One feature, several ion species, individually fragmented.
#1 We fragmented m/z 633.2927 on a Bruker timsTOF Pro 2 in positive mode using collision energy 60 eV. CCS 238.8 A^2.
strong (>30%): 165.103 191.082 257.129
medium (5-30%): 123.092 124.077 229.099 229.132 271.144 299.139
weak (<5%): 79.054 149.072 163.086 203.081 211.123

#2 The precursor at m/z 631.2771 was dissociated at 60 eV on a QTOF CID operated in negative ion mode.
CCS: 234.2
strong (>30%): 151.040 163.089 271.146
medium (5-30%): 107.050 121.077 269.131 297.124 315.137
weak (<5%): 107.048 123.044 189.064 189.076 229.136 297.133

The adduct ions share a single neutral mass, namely 316.1427 from 633.2927 as [2M+H]+, 316.1422 from 631.2771 as [2M-H]-.
Which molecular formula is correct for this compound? C17H20N2O4. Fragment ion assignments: from the [2M-H]- precursor, 297.124 C17H17N2O3-, 271.146 C16H19N2O2-, 163.089 C9H11N2O-, 151.040 C8H7O3-, 121.077 C7H9N2-. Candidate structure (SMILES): CC(=O)Nc1cc(NC(=O)C2CC=CCC2C(=O)O)ccc1C. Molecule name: 6-[(3-acetamido-4-methylphenyl)carbamoyl]cyclohex-3-ene-1-carboxylic acid.
